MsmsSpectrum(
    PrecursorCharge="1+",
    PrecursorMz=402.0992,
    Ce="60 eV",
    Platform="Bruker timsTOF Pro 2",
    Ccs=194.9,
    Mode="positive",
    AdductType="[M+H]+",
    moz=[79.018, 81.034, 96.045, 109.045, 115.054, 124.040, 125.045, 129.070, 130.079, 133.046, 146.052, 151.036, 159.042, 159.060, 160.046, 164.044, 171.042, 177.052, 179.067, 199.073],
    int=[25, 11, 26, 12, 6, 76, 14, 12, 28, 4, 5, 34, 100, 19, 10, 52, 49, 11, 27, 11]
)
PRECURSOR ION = C18H19F3NO4S+
FORMULA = C18H18F3NO4S
GROUPS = amide; benzene ring; furan; trifluoromethyl
SMILES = CS(=O)(=O)Cc1ccc(C(=O)NC2(c3cccc(C(F)(F)F)c3)CCC2)o1
